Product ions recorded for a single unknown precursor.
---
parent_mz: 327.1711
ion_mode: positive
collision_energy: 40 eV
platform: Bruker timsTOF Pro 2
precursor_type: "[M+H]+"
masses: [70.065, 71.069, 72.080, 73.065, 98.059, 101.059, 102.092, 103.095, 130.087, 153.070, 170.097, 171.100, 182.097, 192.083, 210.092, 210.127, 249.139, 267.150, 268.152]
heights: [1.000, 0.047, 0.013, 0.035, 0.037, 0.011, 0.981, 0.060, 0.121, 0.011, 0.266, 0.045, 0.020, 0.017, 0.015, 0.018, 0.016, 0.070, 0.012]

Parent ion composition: C19H23N2O3+
Best-fit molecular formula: C19H22N2O3
Structural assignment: C(C)(C)(NCC(=O)Nc1ccccc1-c1ccccc1)C(=O)OC
